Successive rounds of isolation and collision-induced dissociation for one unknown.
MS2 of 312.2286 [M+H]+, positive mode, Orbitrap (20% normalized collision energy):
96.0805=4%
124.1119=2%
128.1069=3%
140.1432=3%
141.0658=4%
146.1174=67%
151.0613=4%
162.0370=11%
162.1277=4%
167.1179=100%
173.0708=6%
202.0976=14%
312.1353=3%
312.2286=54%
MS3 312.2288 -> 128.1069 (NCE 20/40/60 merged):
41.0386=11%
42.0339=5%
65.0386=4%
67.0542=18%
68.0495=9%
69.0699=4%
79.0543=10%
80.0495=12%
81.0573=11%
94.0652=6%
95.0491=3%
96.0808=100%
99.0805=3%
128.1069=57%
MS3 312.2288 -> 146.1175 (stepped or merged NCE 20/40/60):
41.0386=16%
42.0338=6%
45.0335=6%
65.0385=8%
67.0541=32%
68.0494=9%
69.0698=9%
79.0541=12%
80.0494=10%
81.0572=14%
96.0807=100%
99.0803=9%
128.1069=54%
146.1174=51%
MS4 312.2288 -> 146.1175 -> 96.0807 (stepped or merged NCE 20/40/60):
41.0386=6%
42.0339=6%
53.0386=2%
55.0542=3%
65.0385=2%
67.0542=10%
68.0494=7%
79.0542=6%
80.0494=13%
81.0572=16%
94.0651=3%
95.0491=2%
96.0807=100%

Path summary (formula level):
C16H30N3O3+ -(C9H16N2O2)-> C7H14NO+
C16H30N3O3+ -(C9H14N2O)-> C7H16NO2+ -(CH6O2)-> C6H10N+
{"formula": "C16H29N3O3", "smiles": "COCC1(O)CCN(C(=O)NC2CCN(C3CC3)CC2)CC1"}
